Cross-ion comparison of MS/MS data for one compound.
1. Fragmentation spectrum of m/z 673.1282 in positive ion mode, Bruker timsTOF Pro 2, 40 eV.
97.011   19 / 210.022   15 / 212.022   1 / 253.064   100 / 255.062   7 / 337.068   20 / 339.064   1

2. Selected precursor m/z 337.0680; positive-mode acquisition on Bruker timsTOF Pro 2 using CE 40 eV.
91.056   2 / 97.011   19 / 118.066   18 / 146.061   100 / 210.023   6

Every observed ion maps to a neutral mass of 336.0605 from 673.1282 as [2M+H]+, 336.0607 from 337.0680 as [M+H]+.
Which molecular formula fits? C15H16N2O3S2. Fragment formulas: from the [M+H]+ precursor, 210.023 C9H8NO3S+, 146.061 C9H8NO+, 118.066 C8H8N+, 97.011 C5H5S+. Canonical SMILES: CN(Cc1ccsc1)S(=O)(=O)c1ccc2c(c1)C(=O)NCC2.
